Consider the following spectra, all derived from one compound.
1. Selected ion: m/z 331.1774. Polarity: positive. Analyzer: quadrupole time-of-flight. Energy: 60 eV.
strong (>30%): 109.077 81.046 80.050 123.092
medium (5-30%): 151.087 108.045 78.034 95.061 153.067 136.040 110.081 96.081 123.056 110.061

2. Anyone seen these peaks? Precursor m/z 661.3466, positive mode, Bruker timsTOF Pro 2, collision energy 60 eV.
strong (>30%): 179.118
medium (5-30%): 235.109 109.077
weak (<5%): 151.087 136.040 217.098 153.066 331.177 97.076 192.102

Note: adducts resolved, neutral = 330.1701 from 331.1774 as [M+H]+; 330.1697 from 661.3466 as [2M+H]+.
Q: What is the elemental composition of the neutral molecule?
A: C17H22N4O3
Q: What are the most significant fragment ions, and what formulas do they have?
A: from the [M+H]+ precursor, 151.087 C8H11N2O+; 123.092 C7H11N2+; 109.077 C6H9N2+; 81.046 C4H5N2+; 80.050 C5H6N+
Q: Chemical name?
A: N-[(2R,3S)-2-(1-ethyl-1H-pyrazol-4-yl)oxan-3-yl]-1-methyl-2-oxo-1,2-dihydropyridine-4-carboxamide
Q: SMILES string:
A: CCn1cc(C2OCCCC2NC(=O)c2ccn(C)c(=O)c2)cn1
